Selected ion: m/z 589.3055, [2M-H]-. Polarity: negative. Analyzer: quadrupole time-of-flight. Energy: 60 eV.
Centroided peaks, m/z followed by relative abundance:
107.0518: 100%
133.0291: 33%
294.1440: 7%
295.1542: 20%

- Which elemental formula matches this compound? C19H21NO2
- Unsaturation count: 10
- Give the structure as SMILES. O=C(Cc1ccccc1O)NC(Cc1ccccc1)C1CC1
